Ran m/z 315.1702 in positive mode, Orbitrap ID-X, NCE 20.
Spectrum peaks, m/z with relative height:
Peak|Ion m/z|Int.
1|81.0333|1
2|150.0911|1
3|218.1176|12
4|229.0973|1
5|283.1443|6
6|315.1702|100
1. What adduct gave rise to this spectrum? [M+H]+
2. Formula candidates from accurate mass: C18H22N2O3 (-0.4 ppm), C13H23ClN6O (+2.3 ppm), C11H28ClN4O2P (-2.9 ppm); 17 CHNOPSFCl formulas within 5 ppm
3. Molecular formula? C18H22N2O3
4. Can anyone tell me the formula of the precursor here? C18H23N2O3+
5. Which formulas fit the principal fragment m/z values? 283.1443 C17H19N2O2+; 218.1176 C13H16NO2+
6. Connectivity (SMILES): COC1CCN(c2ccc(C(=O)NCc3ccco3)cc2)CC1
